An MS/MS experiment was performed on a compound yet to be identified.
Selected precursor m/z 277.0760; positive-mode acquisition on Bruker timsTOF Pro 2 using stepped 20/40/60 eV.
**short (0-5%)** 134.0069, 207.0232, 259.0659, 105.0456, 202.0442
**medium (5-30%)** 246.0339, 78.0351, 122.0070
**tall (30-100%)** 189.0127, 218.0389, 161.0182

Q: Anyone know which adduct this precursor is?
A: [M+H]+
Q: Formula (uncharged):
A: C12H12N4O2S
Q: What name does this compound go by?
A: N-methyl-2-{[2-(pyridin-2-yl)-1,3-thiazol-4-yl]formamido}acetamide
Q: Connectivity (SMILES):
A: CNC(=O)CNC(=O)c1csc(-c2ccccn2)n1
